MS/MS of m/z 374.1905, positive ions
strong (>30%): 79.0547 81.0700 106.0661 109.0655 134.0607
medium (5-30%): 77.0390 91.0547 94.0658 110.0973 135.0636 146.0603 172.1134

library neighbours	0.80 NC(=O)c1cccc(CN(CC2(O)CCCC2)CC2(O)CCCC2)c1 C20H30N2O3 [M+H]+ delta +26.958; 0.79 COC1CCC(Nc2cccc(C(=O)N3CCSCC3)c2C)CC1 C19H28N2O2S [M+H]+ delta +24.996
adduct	[M+H]+
formula	C20H27N3O2S
smiles	Cc1c(NC(=O)C2CC23CCNCC3)cccc1C(=O)N1CCSCC1
instrument	Bruker timsTOF Pro 2
collision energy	60 eV
ccs	188.0
